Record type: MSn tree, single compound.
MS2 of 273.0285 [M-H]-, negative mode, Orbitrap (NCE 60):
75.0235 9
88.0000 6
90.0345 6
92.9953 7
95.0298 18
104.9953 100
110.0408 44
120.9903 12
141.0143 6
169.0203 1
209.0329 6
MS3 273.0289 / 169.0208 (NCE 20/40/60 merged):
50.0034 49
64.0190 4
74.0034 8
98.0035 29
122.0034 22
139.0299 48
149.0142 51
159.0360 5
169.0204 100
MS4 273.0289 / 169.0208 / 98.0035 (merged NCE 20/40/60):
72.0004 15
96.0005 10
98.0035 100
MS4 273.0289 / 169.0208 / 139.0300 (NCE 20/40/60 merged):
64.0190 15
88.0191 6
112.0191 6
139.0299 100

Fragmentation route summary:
C11H5F4N2O2-, minus CH3F3O2 gives C10H2FN2-
FORMULA	C11H6F4N2O2
SMILES	O=C(O)c1cnn(-c2ccccc2F)c1C(F)(F)F
